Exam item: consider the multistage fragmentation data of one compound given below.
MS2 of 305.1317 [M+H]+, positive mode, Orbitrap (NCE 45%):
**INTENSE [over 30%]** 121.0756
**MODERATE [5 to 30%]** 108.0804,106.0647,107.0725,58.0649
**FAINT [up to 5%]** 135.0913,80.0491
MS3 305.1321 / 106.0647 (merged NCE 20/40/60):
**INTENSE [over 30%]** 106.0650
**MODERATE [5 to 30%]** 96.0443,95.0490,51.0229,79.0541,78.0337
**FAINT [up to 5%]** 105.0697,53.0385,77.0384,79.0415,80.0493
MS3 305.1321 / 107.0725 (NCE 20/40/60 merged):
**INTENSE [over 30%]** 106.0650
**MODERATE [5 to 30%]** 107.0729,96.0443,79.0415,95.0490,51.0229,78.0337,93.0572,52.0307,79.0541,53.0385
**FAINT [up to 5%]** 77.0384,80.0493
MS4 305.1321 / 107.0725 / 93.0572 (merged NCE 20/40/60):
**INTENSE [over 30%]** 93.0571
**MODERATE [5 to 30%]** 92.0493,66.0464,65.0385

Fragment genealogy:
C16H21N2O2S+, minus C9H13NO2S gives C7H8N+
C16H21N2O2S+, minus C9H12NO2S gives C7H9N+, minus CH2 gives C6H7N+
Molecular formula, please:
C16H20N2O2S
Write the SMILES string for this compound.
Cc1ccc(C)c(S(=O)(=O)N(C)C(C)c2cccnc2)c1
